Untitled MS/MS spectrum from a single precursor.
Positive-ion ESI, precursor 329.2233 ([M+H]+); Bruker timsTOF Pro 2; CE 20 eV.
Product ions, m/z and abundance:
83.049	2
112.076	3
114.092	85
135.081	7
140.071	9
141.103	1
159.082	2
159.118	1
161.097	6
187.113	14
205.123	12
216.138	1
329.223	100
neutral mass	328.2151
precursor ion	C20H29N2O2+
fragments	187.113 C13H15O+, 140.071 C7H10NO2+, 114.092 C6H12NO+
formula	C20H28N2O2
rdbe	8
groups	urea, benzene ring, pyrrolidine
smiles	C1CCCC(c2ccccc2)C1CNC(=O)N1CC2COCC2C1
